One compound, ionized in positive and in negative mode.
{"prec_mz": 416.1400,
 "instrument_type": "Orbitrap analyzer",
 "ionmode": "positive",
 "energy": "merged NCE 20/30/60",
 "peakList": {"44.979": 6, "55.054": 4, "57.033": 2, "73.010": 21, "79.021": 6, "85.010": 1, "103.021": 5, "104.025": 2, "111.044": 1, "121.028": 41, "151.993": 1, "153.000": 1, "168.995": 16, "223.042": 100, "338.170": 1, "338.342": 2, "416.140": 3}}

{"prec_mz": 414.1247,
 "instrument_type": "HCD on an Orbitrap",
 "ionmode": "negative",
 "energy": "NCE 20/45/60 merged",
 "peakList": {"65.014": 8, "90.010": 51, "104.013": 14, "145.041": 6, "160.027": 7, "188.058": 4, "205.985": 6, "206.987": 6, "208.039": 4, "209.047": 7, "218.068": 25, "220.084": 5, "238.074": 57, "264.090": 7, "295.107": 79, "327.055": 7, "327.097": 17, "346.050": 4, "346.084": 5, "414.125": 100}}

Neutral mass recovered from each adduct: 415.1327 from 416.1400 as [M+H]+, 415.1320 from 414.1247 as [M-H]-.
FORMULA	C19H21N5O4S
FRAGMENTS	from the [M+H]+ precursor, 223.042 C11H11O3S+; 168.995 C7H5O3S+; 79.021 C2H7OS+; 73.010 C3H5S+; 44.979 CHS+
SMILES	C(=O)(Nc1[nH]nc(N2CCOCC2)c1C#N)c1ccc(S(=O)(=O)CC2CC2)cc1
